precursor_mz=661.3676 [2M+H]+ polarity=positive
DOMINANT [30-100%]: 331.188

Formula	C16H22N6O2
Instrument	Bruker timsTOF Pro 2
Collision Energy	20 eV
Ccs	246.9
